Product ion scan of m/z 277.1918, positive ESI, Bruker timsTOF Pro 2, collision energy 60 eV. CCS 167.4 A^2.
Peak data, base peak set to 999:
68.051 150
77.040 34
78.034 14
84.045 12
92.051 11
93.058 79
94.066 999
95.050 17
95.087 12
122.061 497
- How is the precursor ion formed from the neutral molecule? [M+H]+
- Assigned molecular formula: C16H24N2O2
- Which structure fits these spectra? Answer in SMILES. OCCN(Cc1cnc(C2CC2)o1)C1CC2CCC1C2
- Record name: 2-({bicyclo[2.2.1]heptan-2-yl}[(2-cyclopropyl-1,3-oxazol-5-yl)methyl]amino)ethan-1-ol
